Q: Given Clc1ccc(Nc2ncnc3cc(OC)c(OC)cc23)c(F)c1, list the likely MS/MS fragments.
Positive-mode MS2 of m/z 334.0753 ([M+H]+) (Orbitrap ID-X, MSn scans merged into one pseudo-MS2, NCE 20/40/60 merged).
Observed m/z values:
≤ 5 %: 235.0742, 236.0821, 289.0417, 207.0791, 270.0431 [C14H9ClN3O+], 145.0394 [C8H5N2O+], 90.0335 [C6H4N+], 241.0402, 242.0480 | 5–30 %: 290.0495 [C14H10ClFN3O+], 298.0382 [C15H9ClN3O2+], 273.0469, 264.0769 [C15H10N3O2+] | > 30 %: 334.0753 [C16H14ClFN3O2+], 318.0441 [C15H10ClFN3O2+]
